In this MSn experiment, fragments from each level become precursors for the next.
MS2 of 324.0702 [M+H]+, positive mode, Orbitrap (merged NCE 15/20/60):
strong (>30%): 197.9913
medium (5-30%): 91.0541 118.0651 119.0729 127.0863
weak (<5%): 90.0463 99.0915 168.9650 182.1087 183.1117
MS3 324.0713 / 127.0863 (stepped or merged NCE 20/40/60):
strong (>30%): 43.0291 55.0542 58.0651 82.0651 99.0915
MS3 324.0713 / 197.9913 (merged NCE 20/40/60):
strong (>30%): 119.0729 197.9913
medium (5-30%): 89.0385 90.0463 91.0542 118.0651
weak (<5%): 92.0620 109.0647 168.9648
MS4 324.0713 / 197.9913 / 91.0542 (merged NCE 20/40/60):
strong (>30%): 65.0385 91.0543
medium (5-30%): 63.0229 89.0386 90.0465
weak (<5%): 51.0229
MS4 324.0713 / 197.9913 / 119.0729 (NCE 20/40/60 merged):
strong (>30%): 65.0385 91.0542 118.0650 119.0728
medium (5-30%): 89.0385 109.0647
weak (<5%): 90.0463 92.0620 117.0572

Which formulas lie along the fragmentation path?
C14H19BrN3O+, minus C8H8BrN gives C6H11N2O+
C14H19BrN3O+, minus C6H10N2O gives C8H9BrN+, minus CH2BrN gives C7H7+
C14H19BrN3O+, minus C6H10N2O gives C8H9BrN+, minus Br gives C8H9N+
Formula: C14H18BrN3O
Smiles: Cc1ccc(NCc2nc(CC(C)C)no2)cc1Br
